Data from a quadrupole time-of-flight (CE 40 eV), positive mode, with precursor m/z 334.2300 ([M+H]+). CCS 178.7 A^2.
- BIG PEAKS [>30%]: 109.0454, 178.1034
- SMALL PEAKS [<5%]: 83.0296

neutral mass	333.2216
formula	C19H28FN3O
rdbe	7
groups	amide, secondary amine, tertiary amine, benzene ring, piperidine, pyrrolidine, aryl fluoride
name	[(1-{1-[(4-fluorophenyl)methyl]pyrrolidine-2-carbonyl}piperidin-3-yl)methyl](methyl)amine
smiles	CNCC1CCCN(C(=O)C2CCCN2Cc2ccc(F)cc2)C1
